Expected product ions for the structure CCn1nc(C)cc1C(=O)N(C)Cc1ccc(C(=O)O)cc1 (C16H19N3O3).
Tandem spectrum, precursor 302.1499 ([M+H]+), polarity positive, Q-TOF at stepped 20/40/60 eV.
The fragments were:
abundant [>30%]: [107.0498,135.0447,302.1511]
less abundant [5-30%]: [77.0394,109.0403,243.0773,274.1193,284.1402]
low abundance [<5%]: [146.0608]
CCS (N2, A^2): 175.0
